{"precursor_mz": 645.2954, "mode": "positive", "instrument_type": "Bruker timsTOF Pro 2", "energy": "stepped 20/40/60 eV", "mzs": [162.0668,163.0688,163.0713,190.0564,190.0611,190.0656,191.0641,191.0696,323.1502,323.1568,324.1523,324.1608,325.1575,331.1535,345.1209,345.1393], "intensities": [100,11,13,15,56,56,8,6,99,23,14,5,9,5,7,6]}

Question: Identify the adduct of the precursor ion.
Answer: [2M+H]+
Question: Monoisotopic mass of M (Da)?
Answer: 322.1430
Question: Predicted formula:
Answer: C18H18N4O2
Question: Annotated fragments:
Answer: 323.1502 C18H19N4O2+; 190.0611 C9H8N3O2+; 162.0668 C8H8N3O+
Question: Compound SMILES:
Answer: Cc1[nH]c2ccnn2c(=O)c1CC(=O)Nc1ccc2c(c1)CCC2
